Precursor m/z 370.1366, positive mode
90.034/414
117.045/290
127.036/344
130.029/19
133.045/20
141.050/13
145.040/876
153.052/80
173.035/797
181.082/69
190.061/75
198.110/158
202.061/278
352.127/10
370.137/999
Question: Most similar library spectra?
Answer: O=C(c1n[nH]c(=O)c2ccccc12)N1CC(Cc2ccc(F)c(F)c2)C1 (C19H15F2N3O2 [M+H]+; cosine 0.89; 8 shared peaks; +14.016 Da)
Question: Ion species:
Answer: [M+H]+
Question: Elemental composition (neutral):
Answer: C20H17F2N3O2
Question: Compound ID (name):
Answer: 4-{2-[(2,5-difluorophenyl)methyl]pyrrolidine-1-carbonyl}-1,2-dihydrophthalazin-1-one
Question: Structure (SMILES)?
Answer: O=C(c1n[nH]c(=O)c2ccccc12)N1CCCC1Cc1cc(F)ccc1F
Question: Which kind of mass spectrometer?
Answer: Bruker timsTOF Pro 2
Question: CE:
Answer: 20/40/60 eV combined
Question: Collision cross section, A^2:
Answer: 175.2
